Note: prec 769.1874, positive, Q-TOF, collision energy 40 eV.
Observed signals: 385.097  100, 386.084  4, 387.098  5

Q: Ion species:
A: [2M+H]+
Q: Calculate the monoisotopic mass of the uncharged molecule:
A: 384.0892
Q: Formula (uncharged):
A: C18H16N4O4S
Q: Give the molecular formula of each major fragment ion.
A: 385.097 C18H17N4O4S+
